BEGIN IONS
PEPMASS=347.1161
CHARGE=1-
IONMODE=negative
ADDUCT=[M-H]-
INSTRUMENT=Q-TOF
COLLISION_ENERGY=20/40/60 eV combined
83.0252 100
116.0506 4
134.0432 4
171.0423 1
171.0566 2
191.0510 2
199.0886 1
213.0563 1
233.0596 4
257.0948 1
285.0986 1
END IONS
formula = C16H17FN4O4
precursor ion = C16H16FN4O4-
smiles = Cc1nc(C(NC(=O)CN2CCOCC2=O)c2ccccc2F)no1
name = N-[(2-fluorophenyl)(5-methyl-1,2,4-oxadiazol-3-yl)methyl]-2-(3-oxomorpholin-4-yl)acetamide
